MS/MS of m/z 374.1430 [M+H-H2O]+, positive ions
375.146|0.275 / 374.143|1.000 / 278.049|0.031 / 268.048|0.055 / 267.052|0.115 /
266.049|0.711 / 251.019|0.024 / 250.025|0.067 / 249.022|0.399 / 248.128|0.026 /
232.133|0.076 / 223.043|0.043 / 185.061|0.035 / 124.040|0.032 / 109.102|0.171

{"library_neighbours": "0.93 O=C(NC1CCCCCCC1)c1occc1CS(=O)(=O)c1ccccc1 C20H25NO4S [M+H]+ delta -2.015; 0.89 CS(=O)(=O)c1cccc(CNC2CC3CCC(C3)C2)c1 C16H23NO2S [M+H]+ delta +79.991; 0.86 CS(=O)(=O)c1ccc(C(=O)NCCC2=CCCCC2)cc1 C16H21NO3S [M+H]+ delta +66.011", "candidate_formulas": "C14H31Cl2N3O3S (-0.1 ppm), C11H26ClN5O8 (-1.8 ppm), C15H24Cl2FN7 (+2.2 ppm), C20H25NO5S (+2.4 ppm); 111 CHNOPSFCl formulas within 10 ppm", "formula": "C20H25NO5S", "precursor_ion": "C20H24NO4S+", "smiles": "O=C(NCC1(O)CCCCCC1)c1occc1CS(=O)(=O)c1ccccc1", "instrument": "Bruker timsTOF Pro 2", "collision_energy": "20 eV", "ccs": "189.7"}
